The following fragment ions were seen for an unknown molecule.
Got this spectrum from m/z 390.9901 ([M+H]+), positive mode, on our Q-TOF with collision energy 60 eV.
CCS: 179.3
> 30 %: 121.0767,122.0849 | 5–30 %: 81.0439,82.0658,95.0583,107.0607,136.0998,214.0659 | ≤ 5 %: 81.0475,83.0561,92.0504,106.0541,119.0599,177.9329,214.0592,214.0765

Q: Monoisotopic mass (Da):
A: 389.9820
Q: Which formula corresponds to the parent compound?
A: C12H15BrN4O2S2
Q: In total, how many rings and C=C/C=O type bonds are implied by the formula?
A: 7
Q: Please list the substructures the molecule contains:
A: sulfonamide, imidazole, thiazole, aryl bromide
Q: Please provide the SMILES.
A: s1c(S(=O)(=O)NCC2CCc3nccn3C2)nc(C)c1Br
